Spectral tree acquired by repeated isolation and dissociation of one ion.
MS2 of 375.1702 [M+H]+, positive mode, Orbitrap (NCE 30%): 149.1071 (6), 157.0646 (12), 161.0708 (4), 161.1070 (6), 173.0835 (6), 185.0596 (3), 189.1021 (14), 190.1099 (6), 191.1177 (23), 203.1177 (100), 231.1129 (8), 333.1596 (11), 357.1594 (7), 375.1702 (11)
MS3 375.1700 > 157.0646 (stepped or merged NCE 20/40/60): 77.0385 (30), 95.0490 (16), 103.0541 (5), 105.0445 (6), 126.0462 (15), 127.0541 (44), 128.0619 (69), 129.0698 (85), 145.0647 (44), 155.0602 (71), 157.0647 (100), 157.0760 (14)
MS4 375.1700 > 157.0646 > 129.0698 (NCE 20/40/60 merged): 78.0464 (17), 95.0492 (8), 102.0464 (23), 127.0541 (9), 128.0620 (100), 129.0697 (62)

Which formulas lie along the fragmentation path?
C23H23N2O3+ -(C12H14N2O2)-> C11H9O+ -(CO)-> C10H9+
{"formula": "C23H22N2O3", "smiles": "c1cc(OCC(=O)Nc2ccc3c(c2)N(C(C)=O)CCC3)cc2ccccc12"}
